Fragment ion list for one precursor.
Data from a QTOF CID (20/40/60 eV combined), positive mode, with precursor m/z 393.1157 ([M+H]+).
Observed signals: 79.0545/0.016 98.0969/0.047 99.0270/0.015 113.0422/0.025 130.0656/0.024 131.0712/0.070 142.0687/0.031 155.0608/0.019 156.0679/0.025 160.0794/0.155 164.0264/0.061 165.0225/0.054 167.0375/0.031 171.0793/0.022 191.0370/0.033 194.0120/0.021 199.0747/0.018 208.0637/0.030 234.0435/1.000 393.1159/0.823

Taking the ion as [M+H]+, the neutral mass is 393.1157 - 1.0073 = 392.1084 Da.
Formula: C18H21ClN4O2S, +2.7 ppm, RDBE 10 (one of 171 candidates at 10 ppm).
Annotated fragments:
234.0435 C11H9ClN3O+, loss of C7H13NOS
208.0637 C10H11ClN3+, loss of C8H11NO2S
191.0370 C10H8ClN2+, loss of C8H14N2O2S
160.0794 C7H14NOS+, loss of C11H8ClN3O
142.0687 C7H12NS+, loss of C11H10ClN3O2
Structural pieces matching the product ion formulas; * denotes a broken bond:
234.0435 *C(=O)Nc1cc(C)n(-c2cccc(Cl)c2)n1
208.0637 *Nc1cc(C)n(-c2cccc(Cl)c2)n1
191.0370 *c1cc(C)n(-c2cccc(Cl)c2)n1
160.0794 *N1CCC2CCC(C1)S2=O
Structure: Cc1cc(NC(=O)N2CCC3CCC(C2)S3=O)nn1-c1cccc(Cl)c1 (C18H21ClN4O2S).
Note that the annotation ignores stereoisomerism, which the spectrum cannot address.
